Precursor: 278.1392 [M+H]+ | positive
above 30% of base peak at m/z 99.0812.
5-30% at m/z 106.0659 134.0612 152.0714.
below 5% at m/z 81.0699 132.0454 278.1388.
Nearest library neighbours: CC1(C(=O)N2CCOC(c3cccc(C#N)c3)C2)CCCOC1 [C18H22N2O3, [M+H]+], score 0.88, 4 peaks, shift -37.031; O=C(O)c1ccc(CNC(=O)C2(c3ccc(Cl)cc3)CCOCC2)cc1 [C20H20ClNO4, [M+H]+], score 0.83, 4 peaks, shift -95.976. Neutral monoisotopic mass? 277.1314. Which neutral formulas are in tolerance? C15H19NO4 (+1.9 ppm), C13H21F2NOS (+2.6 ppm), C13H24FNS2 (-5.4 ppm); 15 CHNOPSFCl formulas within 10 ppm. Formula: C15H19NO4. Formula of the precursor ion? C15H20NO4+. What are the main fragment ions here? 134.0612 C8H8NO+, 106.0659 C7H8N+, 99.0812 C6H11O+. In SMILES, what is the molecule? CC1CC(C)C(C(=O)Nc2ccccc2CC(=O)O)O1. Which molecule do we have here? 2-[2-(3,5-dimethyloxolane-2-amido)phenyl]acetic acid. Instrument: Bruker timsTOF Pro 2. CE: 20/40/60 eV combined. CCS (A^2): 160.6.
